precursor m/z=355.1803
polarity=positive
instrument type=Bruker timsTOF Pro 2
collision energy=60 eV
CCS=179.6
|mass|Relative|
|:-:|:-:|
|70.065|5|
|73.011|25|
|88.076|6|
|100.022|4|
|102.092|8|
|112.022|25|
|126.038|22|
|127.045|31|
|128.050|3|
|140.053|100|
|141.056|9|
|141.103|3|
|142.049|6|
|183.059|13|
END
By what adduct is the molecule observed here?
[M+H]+
What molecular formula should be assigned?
C16H26N4O3S
Key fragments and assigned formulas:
183.059 C8H11N2OS+, 142.049 C6H8NO3+, 140.053 C7H10NS+, 127.045 C6H9NS+, 126.038 C6H8NS+, 112.022 C5H6NS+, 102.092 C5H12NO+, 88.076 C4H10NO+
Structure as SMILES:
COCCN1CCCN(C(=O)NCC(C)c2ncc(C)s2)CC1=O
